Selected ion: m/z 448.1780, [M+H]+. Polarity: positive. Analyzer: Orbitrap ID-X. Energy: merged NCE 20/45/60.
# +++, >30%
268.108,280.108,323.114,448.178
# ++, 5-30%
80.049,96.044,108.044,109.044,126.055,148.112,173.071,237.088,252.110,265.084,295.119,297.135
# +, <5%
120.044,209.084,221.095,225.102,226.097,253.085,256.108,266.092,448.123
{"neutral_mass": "447.1707", "precursor_ion": "C24H23FN5O3+", "fragments": "323.114 C17H15N4O3+; 297.135 C16H17N4O2+; 280.108 C16H14N3O2+; 268.108 C15H14N3O2+; 109.044 C7H6F+", "diagnostic_ions": "109.044 = fluorobenzyl", "formula": "C24H22FN5O3", "rdbe": "16", "groups": "methoxy; urea; benzene ring; pyrazole; pyrimidine; aryl fluoride", "smiles": "COc1ccc(-c2cc3nc4c(c(=O)n3[nH]2)CN(C(=O)NCc2cccc(F)c2)CC4)cc1"}
